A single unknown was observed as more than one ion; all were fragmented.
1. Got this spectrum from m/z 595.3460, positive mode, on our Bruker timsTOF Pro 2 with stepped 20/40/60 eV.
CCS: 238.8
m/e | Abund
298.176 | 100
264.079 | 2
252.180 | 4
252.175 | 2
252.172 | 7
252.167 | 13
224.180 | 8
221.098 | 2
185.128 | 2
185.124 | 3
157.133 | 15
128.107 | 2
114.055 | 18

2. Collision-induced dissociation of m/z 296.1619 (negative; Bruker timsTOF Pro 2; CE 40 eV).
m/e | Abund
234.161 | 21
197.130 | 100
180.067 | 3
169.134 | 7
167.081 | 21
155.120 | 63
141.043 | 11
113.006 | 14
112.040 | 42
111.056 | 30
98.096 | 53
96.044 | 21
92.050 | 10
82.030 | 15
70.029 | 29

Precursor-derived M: 297.1694 from 595.3460 as [2M+H]+; 297.1692 from 296.1619 as [M-H]-.
FORMULA: C14H23N3O4
FRAGMENTS: from the [M-H]- precursor, 197.130 C10H17N2O2-, 155.120 C8H15N2O-, 112.040 C5H6NO2-, 111.056 C5H7N2O-, 98.096 C6H12N-
SMILES: CC(C)CN1CCN(C(=O)C2CCC(C(=O)O)N2)CC1=O
